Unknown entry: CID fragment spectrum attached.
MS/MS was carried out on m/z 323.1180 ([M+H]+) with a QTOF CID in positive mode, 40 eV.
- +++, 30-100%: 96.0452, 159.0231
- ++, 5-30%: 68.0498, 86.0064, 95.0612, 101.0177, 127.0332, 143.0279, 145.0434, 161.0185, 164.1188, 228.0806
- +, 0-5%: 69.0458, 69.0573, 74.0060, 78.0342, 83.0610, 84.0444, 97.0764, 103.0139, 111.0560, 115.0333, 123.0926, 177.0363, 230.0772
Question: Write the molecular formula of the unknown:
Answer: C14H18N4O3S
Question: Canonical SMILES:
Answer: Cc1nc(S(=O)(=O)N2CCC(Oc3cccnc3)C2)cn1C
